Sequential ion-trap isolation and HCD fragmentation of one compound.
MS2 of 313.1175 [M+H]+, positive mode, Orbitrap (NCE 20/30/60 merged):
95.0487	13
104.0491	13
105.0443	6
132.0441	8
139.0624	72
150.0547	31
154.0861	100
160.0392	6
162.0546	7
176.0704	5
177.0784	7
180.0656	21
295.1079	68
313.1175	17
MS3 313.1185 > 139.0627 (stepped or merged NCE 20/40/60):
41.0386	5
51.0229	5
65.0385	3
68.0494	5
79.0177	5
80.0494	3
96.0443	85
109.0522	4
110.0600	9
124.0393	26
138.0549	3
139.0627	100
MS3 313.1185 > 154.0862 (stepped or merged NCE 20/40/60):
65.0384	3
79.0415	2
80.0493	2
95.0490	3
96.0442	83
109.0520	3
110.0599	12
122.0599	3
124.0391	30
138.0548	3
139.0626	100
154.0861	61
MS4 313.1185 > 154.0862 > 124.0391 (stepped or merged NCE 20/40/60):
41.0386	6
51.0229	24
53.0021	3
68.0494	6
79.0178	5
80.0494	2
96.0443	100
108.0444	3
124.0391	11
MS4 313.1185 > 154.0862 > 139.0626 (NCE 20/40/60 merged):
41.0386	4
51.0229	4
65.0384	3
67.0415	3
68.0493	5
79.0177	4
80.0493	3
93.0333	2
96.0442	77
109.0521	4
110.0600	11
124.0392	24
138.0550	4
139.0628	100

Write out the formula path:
C17H17N2O4+ -(C10H8NO2)-> C7H9NO2+
C17H17N2O4+ -(C9H5NO2)-> C8H12NO2+ -(C2H6)-> C6H6NO2+
C17H17N2O4+ -(C9H5NO2)-> C8H12NO2+ -(CH3)-> C7H9NO2+
formula: C17H16N2O4
smiles: COc1ccc(OC)c(NC(=O)Cc2noc3ccccc23)c1
